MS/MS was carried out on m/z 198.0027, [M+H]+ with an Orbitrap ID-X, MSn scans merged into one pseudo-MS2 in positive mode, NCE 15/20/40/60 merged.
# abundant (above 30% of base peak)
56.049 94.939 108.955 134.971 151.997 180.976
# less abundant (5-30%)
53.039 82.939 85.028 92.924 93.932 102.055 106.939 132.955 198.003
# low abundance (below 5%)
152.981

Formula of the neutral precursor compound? C5H11NO2Se
What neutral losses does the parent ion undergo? H3N (ammonia) to 180.976, CH2O2 (formic acid (or H2O + CO)) to 151.997
RDBE: 1
Compound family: Organic acids and derivatives > Carboxylic acids and derivatives > Amino acids, peptides, and analogues
In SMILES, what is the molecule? C[Se]CCC(N)C(=O)O
So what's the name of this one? L-selenomethionine
Where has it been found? Homo sapiens, Allium sativum
